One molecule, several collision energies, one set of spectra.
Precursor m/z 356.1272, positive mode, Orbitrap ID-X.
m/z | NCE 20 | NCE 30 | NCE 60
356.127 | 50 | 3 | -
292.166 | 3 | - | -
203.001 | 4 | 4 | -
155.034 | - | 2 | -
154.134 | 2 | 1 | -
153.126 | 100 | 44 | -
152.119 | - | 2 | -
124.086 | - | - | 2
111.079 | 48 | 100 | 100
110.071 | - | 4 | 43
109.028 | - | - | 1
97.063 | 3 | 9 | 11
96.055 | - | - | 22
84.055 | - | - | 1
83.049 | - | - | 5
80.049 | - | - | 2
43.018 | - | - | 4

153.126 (C8H15N3+) is most intense at low collision energy but is overtaken by 111.079 (C5H9N3+) at high collision energy.
What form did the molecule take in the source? [M+H]+
Assign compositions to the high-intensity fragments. 153.126 C8H15N3+, 111.079 C5H9N3+, 110.071 C5H8N3+
Give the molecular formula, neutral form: C15H21N3O5S
Any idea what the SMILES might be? CCCC(C)c1cc(NS(=O)(=O)c2cc(C(=O)OC)oc2C)n[nH]1
